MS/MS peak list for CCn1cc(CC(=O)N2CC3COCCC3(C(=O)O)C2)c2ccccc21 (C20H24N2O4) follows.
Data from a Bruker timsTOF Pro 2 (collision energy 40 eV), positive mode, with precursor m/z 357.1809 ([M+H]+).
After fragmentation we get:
M/Z	Rel. Int.	Ion
126.0932	7	C7H12NO+
130.0653	4	C9H8N+
143.0720	4	C7H11O3+
158.0973	100	C11H12N+
172.0955	5
CCS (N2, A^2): 188.3
